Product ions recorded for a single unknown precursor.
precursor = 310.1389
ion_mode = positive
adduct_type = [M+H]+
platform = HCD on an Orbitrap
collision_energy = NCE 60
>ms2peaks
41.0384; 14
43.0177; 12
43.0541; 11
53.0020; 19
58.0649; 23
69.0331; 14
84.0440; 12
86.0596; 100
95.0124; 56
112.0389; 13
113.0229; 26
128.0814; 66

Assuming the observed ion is [M+H]+, M is 310.1389 - 1.0073 = 309.1316 Da.
The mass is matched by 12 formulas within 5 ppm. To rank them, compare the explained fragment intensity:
C12H21F2N3O2S -2.0 ppm, 100%
C14H19N3O5 -2.7 ppm, 100%
C9H20ClN7O3 0.0 ppm, 85%
Equal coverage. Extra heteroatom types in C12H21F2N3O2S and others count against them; C14H19N3O5 stands (-2.7 ppm, RDBE 7).
Formulas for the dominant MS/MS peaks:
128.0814 C5H10N3O+, loss of C9H10O4
113.0229 C5H5O3+, loss of C9H15N3O2
112.0389 C5H6NO2+, loss of C9H14N2O3
95.0124 C5H3O2+, loss of C9H17N3O3
86.0596 C4H8NO+, loss of C10H12N2O4
69.0331 C4H5O+, loss of C10H15N3O4
58.0649 C3H8N+, loss of C11H12N2O5
53.0020 C3HO+, loss of C11H19N3O4
41.0384 C3H5+, loss of C11H15N3O5
Product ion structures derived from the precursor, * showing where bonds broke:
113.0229 *C(=O)C1(C(=O)O)CC1
112.0389 *C(=O)N1CCOC(*)C1
95.0124 *C(=O)C1(C(*)=O)CC1
86.0596 *C1CN(*)CCO1
Verdict: CC(C)c1nc(C2CN(C(=O)C3(C(=O)O)CC3)CCO2)no1 (formula C14H19N3O5).
